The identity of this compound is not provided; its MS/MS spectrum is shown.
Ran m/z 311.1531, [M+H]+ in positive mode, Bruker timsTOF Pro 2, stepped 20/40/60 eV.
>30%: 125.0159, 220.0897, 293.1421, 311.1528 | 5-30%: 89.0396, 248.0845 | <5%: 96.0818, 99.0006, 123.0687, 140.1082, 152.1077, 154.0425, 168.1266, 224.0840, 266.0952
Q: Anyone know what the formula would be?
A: C16H23ClN2O2
Q: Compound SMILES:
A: CN(C)C(=O)CC1(O)CCCN(Cc2cccc(Cl)c2)C1
